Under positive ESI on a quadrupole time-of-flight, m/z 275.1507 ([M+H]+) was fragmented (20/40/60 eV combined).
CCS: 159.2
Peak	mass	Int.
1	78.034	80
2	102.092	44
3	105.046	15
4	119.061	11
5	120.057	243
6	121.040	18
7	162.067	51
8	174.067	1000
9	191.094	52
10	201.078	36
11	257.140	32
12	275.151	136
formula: C14H18N4O2
neutral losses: H2O (water) to 257.140
smiles: CC(C)(C)C(=O)NCCc1nc(-c2ccccn2)no1
